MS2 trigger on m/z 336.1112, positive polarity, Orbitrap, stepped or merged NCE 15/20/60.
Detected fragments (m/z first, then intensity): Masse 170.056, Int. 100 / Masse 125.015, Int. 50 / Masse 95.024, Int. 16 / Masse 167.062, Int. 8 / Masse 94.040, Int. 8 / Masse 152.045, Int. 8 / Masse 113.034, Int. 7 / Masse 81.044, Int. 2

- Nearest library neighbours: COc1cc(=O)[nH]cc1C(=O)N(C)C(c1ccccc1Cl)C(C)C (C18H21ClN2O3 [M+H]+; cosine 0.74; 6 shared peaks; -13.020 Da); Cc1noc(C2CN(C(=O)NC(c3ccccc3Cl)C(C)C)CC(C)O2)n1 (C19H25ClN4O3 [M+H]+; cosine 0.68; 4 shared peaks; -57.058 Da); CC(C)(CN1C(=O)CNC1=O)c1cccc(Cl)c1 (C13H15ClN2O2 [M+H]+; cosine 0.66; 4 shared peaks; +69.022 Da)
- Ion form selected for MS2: [M+H]+
- Suggest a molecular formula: C16H18ClN3O3
- SMILES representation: C(=O)(Cn1ccc(C(=O)O)n1)NC(C)(C)Cc1ccccc1Cl
